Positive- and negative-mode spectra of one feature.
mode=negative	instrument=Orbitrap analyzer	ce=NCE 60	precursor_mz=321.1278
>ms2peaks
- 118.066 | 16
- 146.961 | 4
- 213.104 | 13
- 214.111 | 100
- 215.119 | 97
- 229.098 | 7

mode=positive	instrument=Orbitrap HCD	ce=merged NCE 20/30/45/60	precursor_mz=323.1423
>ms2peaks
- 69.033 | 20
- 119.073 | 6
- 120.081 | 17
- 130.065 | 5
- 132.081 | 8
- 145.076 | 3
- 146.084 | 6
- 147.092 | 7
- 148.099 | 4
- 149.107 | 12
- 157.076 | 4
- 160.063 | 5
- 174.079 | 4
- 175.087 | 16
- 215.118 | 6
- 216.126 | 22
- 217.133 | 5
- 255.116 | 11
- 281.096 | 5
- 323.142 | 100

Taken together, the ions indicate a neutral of 322.1351 from 321.1278 as [M-H]-, 322.1350 from 323.1423 as [M+H]+.
1. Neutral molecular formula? C16H22N2O3S
2. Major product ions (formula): from the [M+H]+ precursor, 216.126 C13H16N2O+; 175.087 C10H11N2O+; 149.107 C9H13N2+; 120.081 C8H10N+; 69.033 C4H5O+
3. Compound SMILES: CC(C)S(=O)(=O)Nc1ccc2c(c1)CN(C(=O)C1CC1)CC2
